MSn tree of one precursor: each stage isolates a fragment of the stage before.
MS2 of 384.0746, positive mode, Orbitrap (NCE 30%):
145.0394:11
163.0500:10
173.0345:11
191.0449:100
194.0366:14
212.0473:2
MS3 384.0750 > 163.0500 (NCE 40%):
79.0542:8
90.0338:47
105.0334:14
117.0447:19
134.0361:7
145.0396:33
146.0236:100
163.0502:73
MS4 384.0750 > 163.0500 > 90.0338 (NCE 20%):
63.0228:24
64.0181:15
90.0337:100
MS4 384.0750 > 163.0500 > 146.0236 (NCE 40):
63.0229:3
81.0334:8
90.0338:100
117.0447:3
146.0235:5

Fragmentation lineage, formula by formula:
C19H15ClN3O4+ -(C11H8ClNO2)-> C8H7N2O2+ -(C2H3NO2)-> C6H4N+
C19H15ClN3O4+ -(C11H8ClNO2)-> C8H7N2O2+ -(H3N)-> C8H4NO2+
Adduct: [M+H]+
Formula: C19H14ClN3O4
Smiles: O=C(OC1CCN(c2ccccc2Cl)C1=O)c1n[nH]c(=O)c2ccccc12
